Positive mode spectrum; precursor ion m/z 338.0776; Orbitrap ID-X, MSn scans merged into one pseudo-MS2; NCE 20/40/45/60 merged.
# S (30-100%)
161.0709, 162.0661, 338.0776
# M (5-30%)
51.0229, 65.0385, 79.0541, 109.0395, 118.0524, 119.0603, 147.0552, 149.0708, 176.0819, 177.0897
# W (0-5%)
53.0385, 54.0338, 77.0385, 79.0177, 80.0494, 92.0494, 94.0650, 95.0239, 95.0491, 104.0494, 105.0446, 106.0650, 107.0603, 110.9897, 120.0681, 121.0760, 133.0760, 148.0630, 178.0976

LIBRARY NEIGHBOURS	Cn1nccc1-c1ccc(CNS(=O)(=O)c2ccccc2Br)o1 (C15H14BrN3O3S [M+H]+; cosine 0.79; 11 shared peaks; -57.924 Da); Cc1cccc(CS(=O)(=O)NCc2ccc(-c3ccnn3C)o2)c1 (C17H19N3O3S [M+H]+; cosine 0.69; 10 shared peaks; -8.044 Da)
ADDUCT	[M+H]+
FORMULA	C12H14F3N3O3S
FRAGMENTS	176.0819 C9H10N3O+, 162.0661 C8H8N3O+, 161.0709 C9H9N2O+, 149.0708 C8H9N2O+, 147.0552 C8H7N2O+
GROUPS	sulfonamide; furan; pyrazole; trifluoromethyl
SMILES	Cn1nccc1-c1ccc(CNS(=O)(=O)CCC(F)(F)F)o1
